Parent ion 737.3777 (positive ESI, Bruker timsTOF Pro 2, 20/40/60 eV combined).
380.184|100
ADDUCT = [2M+Na]+
FORMULA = C21H27NO4
FRAGMENTS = 380.184 C21H27NNaO4+
RDBE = 9
